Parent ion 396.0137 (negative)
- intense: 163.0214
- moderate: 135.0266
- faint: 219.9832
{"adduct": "[M-H]-", "formula": "C17H16ClNO4S2", "groups": "methoxy, sulfonamide, benzene ring, furan, thiophene, aryl chloride", "smiles": "COc1ccc(S(=O)(=O)NCC(c2ccco2)c2cccs2)cc1Cl", "instrument": "Orbitrap ID-X", "collision_energy": "30% (normalized)"}
